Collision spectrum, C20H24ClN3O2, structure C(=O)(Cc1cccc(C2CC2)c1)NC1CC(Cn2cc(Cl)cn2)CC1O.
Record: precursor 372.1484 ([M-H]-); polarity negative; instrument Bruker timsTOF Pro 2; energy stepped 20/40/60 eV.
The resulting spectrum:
weak [up to 5%]: 110.0612; 240.0596
medium [5 to 30%]: 131.0861; 240.0520
strong [over 30%]: 100.9914; 372.1496
